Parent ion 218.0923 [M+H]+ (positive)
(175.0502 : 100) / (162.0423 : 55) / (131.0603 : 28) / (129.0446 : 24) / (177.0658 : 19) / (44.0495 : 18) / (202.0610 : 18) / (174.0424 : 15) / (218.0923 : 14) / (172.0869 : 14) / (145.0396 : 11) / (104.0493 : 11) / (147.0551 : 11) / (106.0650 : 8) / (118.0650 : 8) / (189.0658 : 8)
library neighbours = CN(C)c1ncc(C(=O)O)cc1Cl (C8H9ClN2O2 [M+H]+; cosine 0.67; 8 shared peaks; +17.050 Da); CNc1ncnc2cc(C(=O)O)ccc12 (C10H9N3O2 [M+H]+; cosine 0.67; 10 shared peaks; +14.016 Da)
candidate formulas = C11H11N3O2 (-0.5 ppm), C8H15ClF3N (+2.4 ppm), C6H12ClN7 (+3.5 ppm), C6H14F3N3S (-4.7 ppm)
formula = C11H11N3O2
fragments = 175.0502 C9H7N2O2+; 131.0603 C8H7N2+; 129.0446 C8H5N2+
rdbe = 8
smiles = CN(C)c1ncnc2cc(C(=O)O)ccc12
instrument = Orbitrap ID-X
collision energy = NCE 60%
